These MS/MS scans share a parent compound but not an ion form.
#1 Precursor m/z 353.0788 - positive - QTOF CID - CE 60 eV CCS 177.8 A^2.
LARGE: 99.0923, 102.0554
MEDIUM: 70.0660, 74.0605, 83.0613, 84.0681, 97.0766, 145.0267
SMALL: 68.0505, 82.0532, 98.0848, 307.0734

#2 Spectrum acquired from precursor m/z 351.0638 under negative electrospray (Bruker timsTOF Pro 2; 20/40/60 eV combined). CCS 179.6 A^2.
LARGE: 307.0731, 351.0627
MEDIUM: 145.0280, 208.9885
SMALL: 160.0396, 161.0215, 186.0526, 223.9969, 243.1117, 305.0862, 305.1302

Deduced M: 352.0715 from 353.0788 as [M+H]+, 352.0711 from 351.0638 as [M-H]-.
1. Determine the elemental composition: C13H15F3N2O4S
2. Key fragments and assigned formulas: from the [M-H]- precursor, 307.0731 C12H14F3N2O2S-; 208.9885 C7H4F3O2S-
3. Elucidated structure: O=C(O)CN1CCN(S(=O)(=O)c2cccc(C(F)(F)F)c2)CC1
